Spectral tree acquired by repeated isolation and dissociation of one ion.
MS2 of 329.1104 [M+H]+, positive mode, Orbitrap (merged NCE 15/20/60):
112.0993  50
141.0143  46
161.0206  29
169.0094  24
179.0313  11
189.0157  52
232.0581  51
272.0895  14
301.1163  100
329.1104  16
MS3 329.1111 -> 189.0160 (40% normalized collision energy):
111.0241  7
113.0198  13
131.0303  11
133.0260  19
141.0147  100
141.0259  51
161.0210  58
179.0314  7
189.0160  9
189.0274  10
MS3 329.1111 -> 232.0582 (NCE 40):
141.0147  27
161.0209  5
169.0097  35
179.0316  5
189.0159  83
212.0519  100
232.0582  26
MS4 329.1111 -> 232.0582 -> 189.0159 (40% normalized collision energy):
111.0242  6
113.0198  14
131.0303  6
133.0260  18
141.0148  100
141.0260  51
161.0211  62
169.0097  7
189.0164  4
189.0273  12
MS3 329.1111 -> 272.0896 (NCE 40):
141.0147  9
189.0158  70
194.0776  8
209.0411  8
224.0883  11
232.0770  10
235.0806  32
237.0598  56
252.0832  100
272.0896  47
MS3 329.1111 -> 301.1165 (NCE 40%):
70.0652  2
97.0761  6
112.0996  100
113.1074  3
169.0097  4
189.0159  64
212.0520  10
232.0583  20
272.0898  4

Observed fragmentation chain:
C15H16F3N2O3+ -(C7H12N2O)-> C8H4F3O2+
C15H16F3N2O3+ -(C5H7NO)-> C10H9F3NO2+ -(C2H5N)-> C8H4F3O2+
C15H16F3N2O3+ -(C2H3NO)-> C13H13F3NO2+
C15H16F3N2O3+ -(CO)-> C14H16F3N2O2+
Formula: C15H15F3N2O3
Smiles: O=C(c1cc(O)ccc1C(F)(F)F)N1CCN(C2CC2)C(=O)C1
